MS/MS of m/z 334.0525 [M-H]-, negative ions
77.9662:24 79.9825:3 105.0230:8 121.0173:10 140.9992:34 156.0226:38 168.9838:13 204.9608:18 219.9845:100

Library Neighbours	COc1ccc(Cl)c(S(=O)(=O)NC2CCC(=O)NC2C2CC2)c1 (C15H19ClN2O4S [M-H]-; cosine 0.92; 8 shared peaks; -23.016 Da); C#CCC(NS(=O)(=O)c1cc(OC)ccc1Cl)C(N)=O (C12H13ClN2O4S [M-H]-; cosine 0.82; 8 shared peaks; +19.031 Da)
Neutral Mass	335.0594
Formula	C13H18ClNO5S
Fragments	219.9845 C7H7ClNO3S-, 77.9662 NO2S-
Groups	carboxylic acid; methoxy; sulfonamide; benzene ring; aryl chloride
Name	2-[(2-chloro-5-methoxybenzenesulfonamido)methyl]-3-methylbutanoic acid
Smiles	COc1ccc(Cl)c(S(=O)(=O)NCC(C(=O)O)C(C)C)c1
Instrument	Bruker timsTOF Pro 2
Collision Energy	40 eV
Ccs	169.4
